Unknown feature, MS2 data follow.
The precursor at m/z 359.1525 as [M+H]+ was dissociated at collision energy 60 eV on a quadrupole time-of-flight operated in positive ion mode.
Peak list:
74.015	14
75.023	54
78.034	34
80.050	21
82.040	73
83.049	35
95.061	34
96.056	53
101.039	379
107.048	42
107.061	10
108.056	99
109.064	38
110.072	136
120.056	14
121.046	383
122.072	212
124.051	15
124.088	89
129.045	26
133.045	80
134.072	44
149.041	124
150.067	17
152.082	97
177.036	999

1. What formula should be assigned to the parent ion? C18H20FN4O3+
2. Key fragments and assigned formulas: 177.036 C10H6FO2+; 149.041 C9H6FO+; 121.046 C8H6F+; 108.056 C5H6N3+; 101.039 C8H5+
3. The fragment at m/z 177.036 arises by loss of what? C8H14N4O
4. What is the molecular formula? C18H19FN4O3
5. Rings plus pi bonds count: 11
6. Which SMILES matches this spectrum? Cc1c(C(=O)N(C)CC2OCCC2c2ncn[nH]2)oc2c(F)cccc12
7. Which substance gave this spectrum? 7-fluoro-N,3-dimethyl-N-{[(2S,3S)-3-(1H-1,2,4-triazol-5-yl)oxolan-2-yl]methyl}-1-benzofuran-2-carboxamide
